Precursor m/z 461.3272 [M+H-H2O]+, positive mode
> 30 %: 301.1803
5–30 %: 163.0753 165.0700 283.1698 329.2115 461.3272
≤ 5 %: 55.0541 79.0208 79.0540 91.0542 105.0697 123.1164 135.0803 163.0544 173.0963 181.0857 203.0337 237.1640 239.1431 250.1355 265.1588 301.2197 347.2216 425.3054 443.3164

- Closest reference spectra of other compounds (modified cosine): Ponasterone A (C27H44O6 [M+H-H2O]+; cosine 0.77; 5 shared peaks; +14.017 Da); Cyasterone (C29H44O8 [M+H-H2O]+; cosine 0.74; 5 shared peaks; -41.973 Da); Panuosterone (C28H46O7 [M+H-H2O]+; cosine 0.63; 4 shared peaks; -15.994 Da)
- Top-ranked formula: C28H46O6
- Elemental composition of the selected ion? C28H45O5+
- Peak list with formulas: 443.3164 C28H43O4+, 329.2115 C21H29O3+, 301.1803 C19H25O3+, 283.1698 C19H23O2+, 265.1588 C19H21O+, 165.0700 C13H9+, 163.0753 C10H11O2+, 135.0803 C9H11O+
- Compound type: Lipids and lipid-like molecules > Steroids and steroid derivatives > Bile acids, alcohols and derivatives
- 2D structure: CC(C)C(C)CC(O)C(C)(O)C1CCC2(O)C3=CC(=O)C4CC(O)C(O)CC4(C)C3CCC12C
- Which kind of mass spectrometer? Orbitrap ID-X, MSn scans merged into one pseudo-MS2
- Collision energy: merged NCE 20/30/40/60
